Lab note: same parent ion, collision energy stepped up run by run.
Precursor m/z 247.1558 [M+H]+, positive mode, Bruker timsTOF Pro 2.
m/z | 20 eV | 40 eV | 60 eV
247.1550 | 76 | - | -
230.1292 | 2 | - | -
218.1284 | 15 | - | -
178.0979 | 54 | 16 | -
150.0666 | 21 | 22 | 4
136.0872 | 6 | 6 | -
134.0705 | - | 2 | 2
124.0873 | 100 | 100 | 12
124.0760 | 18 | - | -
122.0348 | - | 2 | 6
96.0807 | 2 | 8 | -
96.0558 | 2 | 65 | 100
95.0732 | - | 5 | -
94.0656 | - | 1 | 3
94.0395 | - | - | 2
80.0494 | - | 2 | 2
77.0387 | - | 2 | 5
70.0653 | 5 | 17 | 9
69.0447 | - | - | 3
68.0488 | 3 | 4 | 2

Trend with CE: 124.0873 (C6H10N3+) dominant early, 96.0558 (C4H6N3+) dominant late.
1. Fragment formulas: 218.1284 C12H16N3O+; 178.0979 C9H12N3O+; 150.0666 C7H8N3O+; 124.0873 C6H10N3+; 124.0760 C7H10NO+; 96.0558 C4H6N3+; 70.0653 C4H8N+
2. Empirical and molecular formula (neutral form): C13H18N4O
3. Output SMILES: O=C(C1CC12CCNC2)N1CCCn2nccc21
